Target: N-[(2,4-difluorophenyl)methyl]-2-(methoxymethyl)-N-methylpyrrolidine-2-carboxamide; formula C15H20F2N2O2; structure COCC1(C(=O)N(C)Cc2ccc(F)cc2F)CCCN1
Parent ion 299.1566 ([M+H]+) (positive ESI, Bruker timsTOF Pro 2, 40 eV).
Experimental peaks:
82.0656 ... 29;
85.0654 ... 6;
114.0919 ... 100;
127.0357 ... 6
CCS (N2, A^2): 166.2
